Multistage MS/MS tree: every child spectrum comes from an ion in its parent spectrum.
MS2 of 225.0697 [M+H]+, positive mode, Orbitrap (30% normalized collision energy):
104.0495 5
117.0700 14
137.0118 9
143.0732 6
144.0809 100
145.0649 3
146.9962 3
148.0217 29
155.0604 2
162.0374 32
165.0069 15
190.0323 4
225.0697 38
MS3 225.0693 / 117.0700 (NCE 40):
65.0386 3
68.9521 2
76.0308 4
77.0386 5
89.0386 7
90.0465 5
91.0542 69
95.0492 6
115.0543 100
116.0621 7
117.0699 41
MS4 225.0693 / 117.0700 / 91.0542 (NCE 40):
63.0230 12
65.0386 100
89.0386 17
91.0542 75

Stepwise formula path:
C10H13N2O2S+, minus CH4N2O2S gives C9H9+, minus C2H2 gives C7H7+
Assigned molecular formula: C10H12N2O2S. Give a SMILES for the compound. O=S1(=O)NC2CCCN2c2ccccc21.
